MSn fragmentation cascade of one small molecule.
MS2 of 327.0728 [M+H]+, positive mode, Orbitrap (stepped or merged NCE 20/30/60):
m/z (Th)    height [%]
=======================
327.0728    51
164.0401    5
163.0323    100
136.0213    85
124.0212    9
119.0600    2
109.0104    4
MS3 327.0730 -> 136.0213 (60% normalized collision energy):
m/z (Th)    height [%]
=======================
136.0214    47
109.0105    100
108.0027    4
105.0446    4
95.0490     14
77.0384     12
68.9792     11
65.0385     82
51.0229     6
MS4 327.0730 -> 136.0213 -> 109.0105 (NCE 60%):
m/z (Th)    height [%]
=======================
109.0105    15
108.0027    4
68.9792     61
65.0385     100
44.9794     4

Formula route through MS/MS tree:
C16H15N4S2+ -(C9H9N3S)-> C7H6NS+ -(CHN)-> C6H5S+
- Composition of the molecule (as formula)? C16H14N4S2
- Compound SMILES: c1ccc2c(c1)N=C(NNC1=Nc3ccccc3SC1)CS2
- Which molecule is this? 3-[2-(2H-1,4-benzothiazin-3-yl)hydrazino]-2H-1,4-benzothiazine
